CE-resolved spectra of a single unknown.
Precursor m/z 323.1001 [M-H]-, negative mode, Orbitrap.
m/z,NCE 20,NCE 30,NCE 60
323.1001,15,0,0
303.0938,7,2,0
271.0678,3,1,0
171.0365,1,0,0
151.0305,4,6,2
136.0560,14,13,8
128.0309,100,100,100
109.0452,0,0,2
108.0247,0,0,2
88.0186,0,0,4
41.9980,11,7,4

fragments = 136.0560 C8H7FN-, 128.0309 C6H4F2N-, 41.9980 CNO-
formula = C16H15F3N2O2
smiles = COC(CNC(=O)Nc1c(F)cccc1F)c1cccc(F)c1
